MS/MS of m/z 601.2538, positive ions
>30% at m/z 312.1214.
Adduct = [2M+Na]+
Formula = C16H19NO4
Instrument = Bruker timsTOF Pro 2
Collision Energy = 20 eV
Ccs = 244.2
